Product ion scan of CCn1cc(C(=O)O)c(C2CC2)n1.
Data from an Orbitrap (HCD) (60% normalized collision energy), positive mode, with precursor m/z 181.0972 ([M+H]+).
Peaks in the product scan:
# strong
80.049
# medium
42.034	53.039	69.045	81.045	107.060	135.056
